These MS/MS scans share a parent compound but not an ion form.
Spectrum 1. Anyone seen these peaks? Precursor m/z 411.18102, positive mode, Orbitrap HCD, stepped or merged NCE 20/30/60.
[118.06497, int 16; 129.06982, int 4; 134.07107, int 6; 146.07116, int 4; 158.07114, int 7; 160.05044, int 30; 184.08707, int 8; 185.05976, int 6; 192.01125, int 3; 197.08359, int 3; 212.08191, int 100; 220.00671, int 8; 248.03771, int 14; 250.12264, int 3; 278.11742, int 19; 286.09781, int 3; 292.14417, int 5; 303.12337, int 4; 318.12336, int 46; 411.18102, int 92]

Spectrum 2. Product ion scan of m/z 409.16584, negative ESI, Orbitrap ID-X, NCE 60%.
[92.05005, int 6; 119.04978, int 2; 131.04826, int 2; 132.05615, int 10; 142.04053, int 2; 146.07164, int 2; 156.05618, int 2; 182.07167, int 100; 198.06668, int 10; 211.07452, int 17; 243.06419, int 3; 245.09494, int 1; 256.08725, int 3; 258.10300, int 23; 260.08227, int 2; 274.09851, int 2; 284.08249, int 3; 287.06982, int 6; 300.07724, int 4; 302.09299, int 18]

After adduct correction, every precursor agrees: 410.1737 from 411.18102 as [M+H]+, 410.1731 from 409.16584 as [M-H]-.
FORMULA: C25H22N4O2
FRAGMENTS: from the [M+H]+ precursor, 318.12336 C19H16N3O2+; 278.11742 C18H16NO2+; 212.08191 C12H10N3O+; 184.08707 C11H10N3+; 118.06497 C8H8N+
SMILES: COc1ccccc1C1C(C(=O)Nc2ccccc2)=C(C)Nc2nc3ccccc3n21
NAME: 4-(2-methoxyphenyl)-2-methyl-N-phenyl-1,4-dihydropyrimido[1,2-a]benzimidazole-3-carboxamide
